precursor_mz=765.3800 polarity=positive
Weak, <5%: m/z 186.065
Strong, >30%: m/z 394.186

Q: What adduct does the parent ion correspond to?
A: [2M+Na]+
Q: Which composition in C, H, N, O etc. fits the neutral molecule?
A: C19H25N5O3
Q: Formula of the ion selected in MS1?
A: C38H50N10NaO6+
Q: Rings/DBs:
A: 10
Q: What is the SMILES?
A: C1CCCC(NC(=O)c2cc(Cn3cc(C)cn3)on2)(C(=O)NCC=C)C1
Q: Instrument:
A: Bruker timsTOF Pro 2
Q: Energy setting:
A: 40 eV
Q: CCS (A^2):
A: 269.1
